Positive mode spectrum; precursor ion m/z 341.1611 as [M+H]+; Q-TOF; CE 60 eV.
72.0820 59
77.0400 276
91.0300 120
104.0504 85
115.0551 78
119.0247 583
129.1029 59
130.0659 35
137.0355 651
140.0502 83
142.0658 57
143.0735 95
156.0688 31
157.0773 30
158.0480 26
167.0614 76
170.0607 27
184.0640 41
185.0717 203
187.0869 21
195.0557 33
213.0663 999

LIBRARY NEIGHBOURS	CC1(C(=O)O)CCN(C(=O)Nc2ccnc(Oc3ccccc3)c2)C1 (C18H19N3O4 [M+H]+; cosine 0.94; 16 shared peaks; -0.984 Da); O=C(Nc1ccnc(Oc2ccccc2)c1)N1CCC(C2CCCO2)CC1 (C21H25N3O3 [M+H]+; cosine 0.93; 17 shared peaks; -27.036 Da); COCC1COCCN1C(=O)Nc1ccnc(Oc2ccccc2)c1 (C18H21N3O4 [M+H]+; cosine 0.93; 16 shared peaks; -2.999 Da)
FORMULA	C18H20N4O3
SMILES	O=C(NCC(=O)N1CCCC1)Nc1ccnc(Oc2ccccc2)c1
